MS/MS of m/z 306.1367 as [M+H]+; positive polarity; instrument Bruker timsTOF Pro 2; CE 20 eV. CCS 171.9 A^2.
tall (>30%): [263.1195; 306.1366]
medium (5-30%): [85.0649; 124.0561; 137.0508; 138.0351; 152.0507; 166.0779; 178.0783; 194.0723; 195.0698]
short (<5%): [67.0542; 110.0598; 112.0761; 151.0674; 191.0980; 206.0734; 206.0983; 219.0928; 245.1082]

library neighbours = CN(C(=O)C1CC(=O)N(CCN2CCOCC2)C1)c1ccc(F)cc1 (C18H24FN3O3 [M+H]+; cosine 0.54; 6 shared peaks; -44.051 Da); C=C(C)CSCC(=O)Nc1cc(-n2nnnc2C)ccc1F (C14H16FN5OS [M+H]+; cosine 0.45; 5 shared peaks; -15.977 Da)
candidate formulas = C11H17F2N5O3 (-1.7 ppm), C14H16FN5O2 (+2.0 ppm), C12H21FN3O3P (-3.4 ppm), C13H21ClFN3O2 (-4.0 ppm), C11H20ClF4N3 (+4.0 ppm); 29 CHNOPSFCl formulas within 10 ppm
formula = C14H16FN5O2
fragments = 152.0507 C8H7FNO+, 138.0351 C7H5FNO+, 124.0561 C7H7FN+
smiles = C1CC(c2nnnn2CC(=O)Nc2cccc(F)c2)CCO1
